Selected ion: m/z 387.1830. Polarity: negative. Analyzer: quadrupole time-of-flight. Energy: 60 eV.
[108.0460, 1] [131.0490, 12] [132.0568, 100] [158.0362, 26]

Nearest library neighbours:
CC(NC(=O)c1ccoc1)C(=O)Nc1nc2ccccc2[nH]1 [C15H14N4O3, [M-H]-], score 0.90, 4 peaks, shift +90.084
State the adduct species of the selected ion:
[M-H]-
Molecular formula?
C23H24N4O2
Which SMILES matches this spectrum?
Cc1ccccc1Cn1c(NC(=O)CCc2c(C)noc2C)nc2ccccc21
